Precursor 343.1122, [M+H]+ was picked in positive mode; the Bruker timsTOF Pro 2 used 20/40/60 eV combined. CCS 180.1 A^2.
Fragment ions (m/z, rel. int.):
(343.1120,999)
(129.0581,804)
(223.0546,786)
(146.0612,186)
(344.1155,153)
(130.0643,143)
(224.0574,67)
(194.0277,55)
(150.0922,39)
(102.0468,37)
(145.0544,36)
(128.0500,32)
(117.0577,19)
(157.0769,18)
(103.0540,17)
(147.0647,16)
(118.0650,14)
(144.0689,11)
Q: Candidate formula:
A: C18H18N2O3S
Q: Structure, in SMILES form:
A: CN(C(CO)c1ccccc1)S(=O)(=O)c1cccc2cnccc12
